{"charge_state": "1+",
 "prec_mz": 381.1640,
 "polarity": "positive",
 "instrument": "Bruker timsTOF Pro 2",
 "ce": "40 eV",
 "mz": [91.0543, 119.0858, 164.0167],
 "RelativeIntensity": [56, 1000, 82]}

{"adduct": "[M+H]+", "neutral_mass": "380.1558", "formula": "C22H24N2O2S", "precursor_ion": "C22H25N2O2S+", "fragments": "164.0167 C8H6NOS+; 119.0858 C9H11+; 91.0543 C7H7+", "groups": "amide, lactam, thioether, benzene ring", "smiles": "c1cc(C)c(C)cc1CN(C(=O)CC1Sc2ccccc2NC1=O)C1CC1"}
